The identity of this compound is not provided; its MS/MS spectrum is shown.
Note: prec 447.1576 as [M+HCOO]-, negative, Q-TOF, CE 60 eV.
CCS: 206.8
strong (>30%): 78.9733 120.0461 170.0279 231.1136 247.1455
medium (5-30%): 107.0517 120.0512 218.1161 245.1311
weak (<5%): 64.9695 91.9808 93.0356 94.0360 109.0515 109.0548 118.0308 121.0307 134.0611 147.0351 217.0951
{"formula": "C21H26N2O4S", "smiles": "c1ccccc1CS(=O)(=O)N1CCC(C(=O)NCc2ccc(OC)cc2)CC1"}
